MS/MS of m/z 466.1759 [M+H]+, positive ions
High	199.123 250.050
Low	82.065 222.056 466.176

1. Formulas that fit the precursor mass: C28H23N3O4 (-0.5 ppm), C14H25F5N7O3P (+2.1 ppm), C15H28ClN9O4S (+2.7 ppm); 121 CHNOPSFCl formulas within 5 ppm
2. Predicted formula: C28H23N3O4
3. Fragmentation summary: 250.050 C15H8NO3+, 199.123 C13H15N2+
4. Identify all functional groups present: amide, lactam, imide, benzene ring, piperidine
5. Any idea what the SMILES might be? O=C1Nc2ccccc2C1C1CCN(C(=O)c2cccc(N3C(=O)c4ccccc4C3=O)c2)CC1
6. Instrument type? Orbitrap ID-X
7. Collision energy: NCE 30
